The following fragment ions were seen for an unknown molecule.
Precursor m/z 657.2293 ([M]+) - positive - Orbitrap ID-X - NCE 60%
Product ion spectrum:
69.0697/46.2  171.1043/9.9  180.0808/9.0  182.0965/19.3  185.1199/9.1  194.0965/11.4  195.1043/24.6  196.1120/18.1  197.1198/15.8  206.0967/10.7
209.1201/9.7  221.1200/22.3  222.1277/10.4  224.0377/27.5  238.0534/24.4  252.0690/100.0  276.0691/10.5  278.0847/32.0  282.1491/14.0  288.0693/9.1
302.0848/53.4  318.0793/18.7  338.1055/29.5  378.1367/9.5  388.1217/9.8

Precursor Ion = C33H41N2O8S2+
Fragments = 338.1055 C16H20NO5S+; 302.0848 C16H16NO3S+; 278.0847 C14H16NO3S+; 252.0690 C12H14NO3S+; 238.0534 C11H12NO3S+; 224.0377 C10H10NO3S+; 182.0965 C13H12N+; 69.0697 C5H9+
Formula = C33H41N2O8S2+
Groups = carboxylic acid; aniline nitrogen; sulfonic acid; benzene ring
Smiles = CCN1C(=CC=CC=CC2=[N+](CCCCCC(=O)O)c3ccc(S(=O)(=O)O)cc3C2(C)C)C(C)(C)c2cc(S(=O)(=O)O)ccc21
